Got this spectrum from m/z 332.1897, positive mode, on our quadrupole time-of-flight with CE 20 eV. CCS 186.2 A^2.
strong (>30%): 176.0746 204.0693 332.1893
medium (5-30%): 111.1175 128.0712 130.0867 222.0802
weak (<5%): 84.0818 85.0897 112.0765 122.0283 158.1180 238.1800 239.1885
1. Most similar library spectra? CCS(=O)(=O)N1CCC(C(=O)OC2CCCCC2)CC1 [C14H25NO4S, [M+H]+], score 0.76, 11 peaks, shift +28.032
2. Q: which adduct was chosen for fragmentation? [M+H]+
3. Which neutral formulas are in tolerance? C16H29NO4S (+2.1 ppm), C11H24F3N5O3 (-2.1 ppm), C13H28ClF2N3O2 (-4.2 ppm), C16H30ClN3S (-7.5 ppm); 24 CHNOPSFCl formulas within 10 ppm
4. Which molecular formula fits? C16H29NO4S
5. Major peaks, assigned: 222.0802 C8H16NO4S+; 204.0693 C8H14NO3S+; 176.0746 C7H14NO2S+
6. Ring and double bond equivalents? 3
7. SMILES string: CCC1CCCCC1OC(=O)C1CCN(S(=O)(=O)CC)CC1
